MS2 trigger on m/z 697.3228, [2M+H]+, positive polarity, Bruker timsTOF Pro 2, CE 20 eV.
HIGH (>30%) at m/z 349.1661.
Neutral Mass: 348.1586
Formula: C20H20N4O2
